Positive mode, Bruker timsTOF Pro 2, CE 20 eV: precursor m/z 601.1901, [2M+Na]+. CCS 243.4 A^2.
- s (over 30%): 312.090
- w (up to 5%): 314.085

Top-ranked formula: C13H15N5OS
Assigned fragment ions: 312.090 C13H15N5NaOS+
